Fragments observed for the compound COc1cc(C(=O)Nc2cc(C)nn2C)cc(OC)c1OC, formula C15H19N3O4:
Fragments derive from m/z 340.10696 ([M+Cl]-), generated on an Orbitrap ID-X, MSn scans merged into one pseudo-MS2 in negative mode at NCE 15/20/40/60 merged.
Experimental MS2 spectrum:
49.00821 / 5 | 81.03450 / 8 | 109.02948 / 8 | 120.00909 / 9 | 122.00095 / 5 | 135.03253 / 6 | 137.02432 / 12 | 175.07504 / 4 | 202.06209 / 6 | 230.05691 / 13 | 256.07259 / 4 | 259.05977 / 30 | 274.08335 / 100 | 288.09906 / 5 | 289.10681 / 8 | 304.13011 / 74
